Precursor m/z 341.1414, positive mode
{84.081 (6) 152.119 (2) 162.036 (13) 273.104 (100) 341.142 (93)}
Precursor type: [M+H]+
Neutral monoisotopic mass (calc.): 340.1336
Give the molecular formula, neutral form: C18H17FN4O2
Interpreted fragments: 273.104 C15H14FN2O2+, 162.036 C9H5FNO+, 84.081 C5H10N+
Is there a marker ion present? 84.081 = tetrahydropyridinium (piperidine type)
Elucidated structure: O=C(c1cc(-c2cccc(F)c2)no1)N1CCCC(n2cccn2)C1
Instrument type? Bruker timsTOF Pro 2
CE: 20 eV
Collision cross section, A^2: 182.7
